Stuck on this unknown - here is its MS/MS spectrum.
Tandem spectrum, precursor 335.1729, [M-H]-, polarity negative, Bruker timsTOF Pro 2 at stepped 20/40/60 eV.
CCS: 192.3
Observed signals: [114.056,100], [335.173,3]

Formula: C16H24N4O4
Name: 1-{[1-(3-cyclohexyl-1,2,4-oxadiazol-5-yl)ethyl]carbamoyl}pyrrolidine-3-carboxylic acid
Smiles: CC(NC(=O)N1CCC(C(=O)O)C1)c1nc(C2CCCCC2)no1
